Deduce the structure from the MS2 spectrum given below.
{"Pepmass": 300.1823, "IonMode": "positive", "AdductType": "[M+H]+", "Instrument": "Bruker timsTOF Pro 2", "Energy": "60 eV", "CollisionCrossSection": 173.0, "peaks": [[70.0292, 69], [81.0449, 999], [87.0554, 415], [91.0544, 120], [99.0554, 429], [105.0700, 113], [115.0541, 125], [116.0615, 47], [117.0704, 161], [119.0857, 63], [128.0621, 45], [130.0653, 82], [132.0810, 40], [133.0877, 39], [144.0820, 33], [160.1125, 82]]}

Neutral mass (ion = [M+H]+): 300.1823 - 1.0073 = 299.1750 Da.
The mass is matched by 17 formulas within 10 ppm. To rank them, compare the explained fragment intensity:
C16H21N5O +1.4 ppm, 100%
C13H22FN5O2 -2.4 ppm, 93%
C14H26N3O2P -4.1 ppm, 92%
C13H25N5OS -9.9 ppm, 90%
C15H26ClN3O -4.7 ppm, 79%
Final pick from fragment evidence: C16H21N5O, at +1.4 ppm, RDBE 9.
Peak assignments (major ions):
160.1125 C11H14N+, loss of C5H8N4O
130.0653 C9H8N+, loss of C7H14N4O
117.0704 C9H9+, loss of C7H13N5O
115.0541 C9H7+, loss of C7H15N5O
105.0700 C8H9+, loss of C8H13N5O
99.0554 C4H7N2O+, loss of C12H15N3
91.0544 C7H7+, loss of C9H15N5O; benzyl/tropylium
87.0554 C3H7N2O+, loss of C13H15N3
81.0449 C4H5N2+, loss of C12H17N3O
Candidate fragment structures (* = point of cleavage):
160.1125 *CCN1CCc2ccccc2C1
130.0653 *N1CCc2ccccc2C1
117.0704 *CCc1ccccc1C*
115.0541 *CCc1ccccc1C*
Our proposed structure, O=C(NCCN1CCc2ccccc2C1)NCc1cc[nH]n1, matches the formula C16H21N5O.
